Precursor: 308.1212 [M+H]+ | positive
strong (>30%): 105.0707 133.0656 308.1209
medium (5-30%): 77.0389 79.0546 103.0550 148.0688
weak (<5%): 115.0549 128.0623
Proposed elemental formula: C15H15F2N3O2. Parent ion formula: C15H16F2N3O2+. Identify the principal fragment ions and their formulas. 148.0688 C5H8F2N3+; 128.0623 C5H7FN3+; 79.0546 C6H7+; 77.0389 C6H5+. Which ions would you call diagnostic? 77.0389 = phenyl. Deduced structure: O=C(Nc1ccn(CC(F)F)n1)C1CCOc2ccccc21. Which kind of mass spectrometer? Bruker timsTOF Pro 2. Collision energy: stepped 20/40/60 eV. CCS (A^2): 169.1.
